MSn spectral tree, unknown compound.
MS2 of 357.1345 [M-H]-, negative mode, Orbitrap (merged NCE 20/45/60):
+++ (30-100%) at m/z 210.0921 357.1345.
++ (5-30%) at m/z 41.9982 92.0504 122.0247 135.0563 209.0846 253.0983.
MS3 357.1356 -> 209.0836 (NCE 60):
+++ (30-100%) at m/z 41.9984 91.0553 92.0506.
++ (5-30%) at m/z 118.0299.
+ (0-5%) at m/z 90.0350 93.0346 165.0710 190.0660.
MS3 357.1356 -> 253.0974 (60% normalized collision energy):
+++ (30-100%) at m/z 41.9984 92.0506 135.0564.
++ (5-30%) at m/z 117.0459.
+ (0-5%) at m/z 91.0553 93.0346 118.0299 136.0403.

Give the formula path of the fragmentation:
C21H17N4O2- -(C9H8O2)-> C12H9N4-
C21H17N4O2- -(C6H4N2)-> C15H13N2O2-
formula	C21H18N4O2
smiles	c1cc(C(=O)NN=Cc2cccnc2)ccc1NC(=O)c1cccc(C)c1
